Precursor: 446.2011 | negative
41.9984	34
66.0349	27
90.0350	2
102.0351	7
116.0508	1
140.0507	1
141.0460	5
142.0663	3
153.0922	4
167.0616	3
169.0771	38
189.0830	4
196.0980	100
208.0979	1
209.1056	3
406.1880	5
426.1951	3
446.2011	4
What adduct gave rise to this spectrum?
[M-H]-
Which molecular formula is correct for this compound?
C22H27F2N5O3
Top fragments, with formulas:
196.0980 C10H14NO3-; 102.0351 C7H4N-; 41.9984 CNO-
Substructure-indicative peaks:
41.9984 = cyanate
Identify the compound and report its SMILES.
O=C(NCCc1cn(Cc2ccc(C(C)(F)F)cn2)nn1)C12CCC(C(=O)O)(CC1)CC2
MS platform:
Orbitrap ID-X, MSn scans merged into one pseudo-MS2
Which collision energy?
NCE 20/30/40/45/60 merged
